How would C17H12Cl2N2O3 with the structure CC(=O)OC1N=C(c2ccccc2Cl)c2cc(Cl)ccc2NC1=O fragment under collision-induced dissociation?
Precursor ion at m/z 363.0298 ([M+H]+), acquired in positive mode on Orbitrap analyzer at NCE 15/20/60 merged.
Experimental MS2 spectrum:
m/z | Int.
:--- | :---
138.0105 | 74
163.0057 | 132
205.0759 | 65
229.0526 | 29
239.0369 | 142
275.0134 | 916
303.0084 | 1000
321.0190 | 44
